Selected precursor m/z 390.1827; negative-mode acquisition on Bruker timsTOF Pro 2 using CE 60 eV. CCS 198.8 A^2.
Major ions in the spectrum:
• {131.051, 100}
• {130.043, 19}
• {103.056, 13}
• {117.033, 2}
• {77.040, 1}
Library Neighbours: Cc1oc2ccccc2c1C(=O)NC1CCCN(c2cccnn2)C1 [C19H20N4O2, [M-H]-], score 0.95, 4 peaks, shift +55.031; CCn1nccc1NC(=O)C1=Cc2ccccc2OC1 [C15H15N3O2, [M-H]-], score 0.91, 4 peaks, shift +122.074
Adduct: [M-H]-
Formula: C23H25N3O3
Smiles: NC(=O)C1CCN(Cc2cccc(NC(=O)C3=Cc4ccccc4OC3)c2)CC1
